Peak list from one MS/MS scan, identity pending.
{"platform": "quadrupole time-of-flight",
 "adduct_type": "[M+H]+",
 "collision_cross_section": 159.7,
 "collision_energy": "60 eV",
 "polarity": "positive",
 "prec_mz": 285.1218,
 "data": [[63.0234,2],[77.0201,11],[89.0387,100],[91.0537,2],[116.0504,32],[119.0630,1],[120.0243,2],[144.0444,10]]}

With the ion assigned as [M+H]+, the free molecule has mass 285.1218 - 1.0073 = 284.1145.
Mass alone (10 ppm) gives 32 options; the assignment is C14H15F3N2O, error +3.1 ppm, RDBE 7.
Fragment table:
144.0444 C9H6NO+, loss of C5H10F3N
77.0201 C3H3F2+, loss of C11H13FN2O
Substructures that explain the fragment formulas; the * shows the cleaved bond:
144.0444 *C(=O)c1cc2ccccc2[nH]1
Structure: CCN(CCC(F)(F)F)C(=O)c1cc2ccccc2[nH]1 (C14H15F3N2O).
